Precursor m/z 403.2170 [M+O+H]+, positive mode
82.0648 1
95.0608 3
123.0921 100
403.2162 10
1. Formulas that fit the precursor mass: C18H31FN4O2S (-0.9 ppm), C22H36Cl2O (+1.3 ppm), C21H30N4OS (+2.0 ppm), C19H32FN2O3P (+3.5 ppm); 61 CHNOPSFCl formulas within 10 ppm
2. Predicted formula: C21H30N4OS
3. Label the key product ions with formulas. 123.0921 C7H11N2+; 95.0608 C5H7N2+
4. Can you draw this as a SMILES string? CCc1nn(C)cc1CN1CCC2(CC1)CC2N(Cc1ccsc1)C(C)=O
5. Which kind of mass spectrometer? Bruker timsTOF Pro 2
6. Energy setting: stepped 20/40/60 eV
7. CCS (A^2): 200.3
